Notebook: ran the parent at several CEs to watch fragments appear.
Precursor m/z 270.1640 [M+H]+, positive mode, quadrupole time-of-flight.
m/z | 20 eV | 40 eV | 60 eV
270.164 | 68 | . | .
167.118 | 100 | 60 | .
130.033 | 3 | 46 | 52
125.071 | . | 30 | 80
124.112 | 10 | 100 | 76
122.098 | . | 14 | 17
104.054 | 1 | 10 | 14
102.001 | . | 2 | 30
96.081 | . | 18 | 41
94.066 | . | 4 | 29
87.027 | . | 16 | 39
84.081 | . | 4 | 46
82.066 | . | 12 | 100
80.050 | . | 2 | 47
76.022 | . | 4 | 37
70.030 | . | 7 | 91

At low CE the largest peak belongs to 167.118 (C9H15N2O+); by high CE, 82.066 (C5H8N+) is largest.
1. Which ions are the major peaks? 167.118 C9H15N2O+, 130.033 C5H8NOS+, 125.071 C6H9N2O+, 124.112 C8H14N+, 122.098 C8H12N+, 104.054 C4H10NS+, 102.001 C3H4NOS+, 96.081 C6H10N+
2. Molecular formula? C13H23N3OS
3. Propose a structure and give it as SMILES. C=CCN1CCC(NC(=O)N2CCSCC2)CC1
